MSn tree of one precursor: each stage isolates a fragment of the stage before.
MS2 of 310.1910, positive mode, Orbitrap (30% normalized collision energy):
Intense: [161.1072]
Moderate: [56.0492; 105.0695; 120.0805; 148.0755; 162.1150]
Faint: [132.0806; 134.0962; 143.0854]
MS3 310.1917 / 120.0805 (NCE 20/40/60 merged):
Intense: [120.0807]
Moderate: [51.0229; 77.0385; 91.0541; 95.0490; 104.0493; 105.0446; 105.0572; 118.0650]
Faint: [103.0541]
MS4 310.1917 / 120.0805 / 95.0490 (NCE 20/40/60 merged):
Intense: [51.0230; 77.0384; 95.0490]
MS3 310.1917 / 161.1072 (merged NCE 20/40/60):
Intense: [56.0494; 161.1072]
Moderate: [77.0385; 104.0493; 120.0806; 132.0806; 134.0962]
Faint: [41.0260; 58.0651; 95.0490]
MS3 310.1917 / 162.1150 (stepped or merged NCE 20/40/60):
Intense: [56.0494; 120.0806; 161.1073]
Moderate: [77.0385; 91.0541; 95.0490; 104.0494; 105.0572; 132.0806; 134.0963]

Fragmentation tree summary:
C19H24N3O+, minus C11H14N2O gives C8H10N+
C19H24N3O+, minus C9H11NO gives C10H13N2+
C19H24N3O+, minus C9H10NO gives C10H14N2+
1. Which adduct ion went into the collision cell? [M+H]+
2. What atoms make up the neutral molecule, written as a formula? C19H23N3O
3. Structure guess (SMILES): COc1ccc(C(C)=NN2CCN(c3ccccc3)CC2)cc1
4. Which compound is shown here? N-(1-(4-METHOXYPHENYL)ETHYLIDENE)-4-PHENYL-1-PIPERAZINAMINE
